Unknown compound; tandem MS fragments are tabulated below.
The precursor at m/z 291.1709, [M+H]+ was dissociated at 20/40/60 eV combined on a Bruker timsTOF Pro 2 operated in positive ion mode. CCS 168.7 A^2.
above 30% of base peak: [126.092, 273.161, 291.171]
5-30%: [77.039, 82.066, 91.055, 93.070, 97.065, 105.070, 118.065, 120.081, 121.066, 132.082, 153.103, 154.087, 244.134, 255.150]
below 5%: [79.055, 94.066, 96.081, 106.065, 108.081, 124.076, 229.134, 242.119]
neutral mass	290.1630
precursor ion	C16H23N2O3+
neutral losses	H2O (water) to 273.161
diagnostic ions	91.055 = benzyl/tropylium, 77.039 = phenyl
formula	C16H22N2O3
rdbe	7
smiles	C1COCC2CNCC12C(=O)NCc1ccccc1CO
